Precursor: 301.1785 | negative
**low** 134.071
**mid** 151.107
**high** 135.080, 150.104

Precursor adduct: [M-H]-. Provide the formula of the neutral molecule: C15H22N6O. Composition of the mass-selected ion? C15H21N6O-. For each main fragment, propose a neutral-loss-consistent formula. 150.104 C8H12N3-. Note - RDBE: 8. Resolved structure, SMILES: CC(NC(=O)Nc1cnc(C(C)(C)C)nc1)c1cnn(C)c1. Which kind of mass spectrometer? Bruker timsTOF Pro 2. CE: 40 eV. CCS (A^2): 185.2.
